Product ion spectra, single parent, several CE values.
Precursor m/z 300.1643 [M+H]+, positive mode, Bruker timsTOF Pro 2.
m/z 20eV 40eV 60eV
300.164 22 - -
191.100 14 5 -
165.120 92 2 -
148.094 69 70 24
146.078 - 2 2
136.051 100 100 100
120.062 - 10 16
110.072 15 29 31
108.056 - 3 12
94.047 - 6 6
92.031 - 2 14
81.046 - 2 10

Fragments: 191.100 C8H13F2N2O+; 165.120 C7H15F2N2+; 148.094 C7H12F2N+; 136.051 C6H6N3O+; 120.062 C5H8F2N+; 110.072 C5H8N3+; 108.056 C5H6N3+; 92.031 C3H4F2N+
Formula: C13H19F2N5O
Smiles: Cc1nnccc1NC(=O)NCC1CCCN1CC(F)F
Name: 3-{[1-(2,2-difluoroethyl)pyrrolidin-2-yl]methyl}-1-(3-methylpyridazin-4-yl)urea
